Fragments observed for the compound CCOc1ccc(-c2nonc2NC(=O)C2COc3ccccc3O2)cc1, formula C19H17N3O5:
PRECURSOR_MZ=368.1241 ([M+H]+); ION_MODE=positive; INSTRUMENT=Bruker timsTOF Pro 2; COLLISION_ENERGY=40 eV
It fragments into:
{119.0368[504], 121.0286[312], 135.0446[273], 147.0674[268], 149.0601[999], 173.0711[107], 201.0661[320], 230.1047[170]}
